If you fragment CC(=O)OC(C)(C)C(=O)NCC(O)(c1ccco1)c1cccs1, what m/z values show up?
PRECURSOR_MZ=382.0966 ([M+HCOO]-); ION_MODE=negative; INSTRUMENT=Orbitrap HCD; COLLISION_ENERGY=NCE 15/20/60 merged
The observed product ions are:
abundant [over 30%]: 44.9976 [CHO2-] 124.0394 [C6H6NO2-] 192.0651 [C10H10NO3-] 210.0756 [C10H12NO4-] 252.0858 294.0786 336.0889 [C16H18NO5S-]
less abundant [5 to 30%]: 59.0132 [C2H3O2-]
